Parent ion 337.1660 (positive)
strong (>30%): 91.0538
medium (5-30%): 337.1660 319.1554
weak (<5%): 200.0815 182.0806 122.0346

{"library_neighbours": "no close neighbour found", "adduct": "[M+H]+", "candidate_formulas": "C19H20N4O2 (+0.3 ppm), C15H25FO7 (+0.9 ppm), C12H20N10S (-1.7 ppm), C14H23F3N4S (-2.5 ppm), C8H23ClF2N8O2 (-4.0 ppm); 23 CHNOPSFCl formulas within 5 ppm", "formula": "C19H20N4O2", "fragments": "319.1554 C19H19N4O+; 91.0538 C7H7+", "diagnostic_ions": "91.0538 = benzyl/tropylium", "rdbe": "12", "smiles": "C1CCCCc2c(C(=O)Nc3ccn(Cc4ccccc4)n3)noc21", "instrument": "Orbitrap ID-X", "collision_energy": "30% (normalized)"}
